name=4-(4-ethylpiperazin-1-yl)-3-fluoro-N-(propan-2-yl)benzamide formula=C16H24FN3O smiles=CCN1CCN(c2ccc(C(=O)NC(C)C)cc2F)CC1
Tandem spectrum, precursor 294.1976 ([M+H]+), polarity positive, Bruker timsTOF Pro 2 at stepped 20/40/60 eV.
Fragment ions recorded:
> 30 %	294.198 [C16H25FN3O+]
5–30 %	72.081 [C4H10N+], 138.072 [C8H9FN+], 181.077 [C9H10FN2O+], 223.124 [C12H16FN2O+]
≤ 5 %	91.055, 137.063 [C8H8FN+], 164.051 [C9H7FNO+]
Collision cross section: 181.7
